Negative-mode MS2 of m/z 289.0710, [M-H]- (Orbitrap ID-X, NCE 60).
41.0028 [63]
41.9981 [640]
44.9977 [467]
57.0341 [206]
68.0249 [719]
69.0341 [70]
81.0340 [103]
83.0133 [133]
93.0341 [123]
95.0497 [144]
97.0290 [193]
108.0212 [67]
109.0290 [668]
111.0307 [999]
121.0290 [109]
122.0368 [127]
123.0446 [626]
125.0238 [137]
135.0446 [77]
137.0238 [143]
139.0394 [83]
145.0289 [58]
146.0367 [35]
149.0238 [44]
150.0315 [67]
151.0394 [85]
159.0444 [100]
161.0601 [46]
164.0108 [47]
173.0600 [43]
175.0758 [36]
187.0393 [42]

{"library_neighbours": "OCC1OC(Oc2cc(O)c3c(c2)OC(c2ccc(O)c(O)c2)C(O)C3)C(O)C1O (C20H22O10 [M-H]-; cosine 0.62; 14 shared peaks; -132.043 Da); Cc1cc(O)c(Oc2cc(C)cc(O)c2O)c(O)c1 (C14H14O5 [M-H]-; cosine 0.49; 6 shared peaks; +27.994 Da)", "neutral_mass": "290.0790", "formula": "C15H14O6", "class": "Phenylpropanoids and polyketides > Flavonoids > Flavans", "np_class": "Shikimates and Phenylpropanoids > Flavonoids", "smiles": "Oc1cc(O)c2c(c1)OC(c1ccc(O)c(O)c1)C(O)C2", "name": "(+)-catechin"}
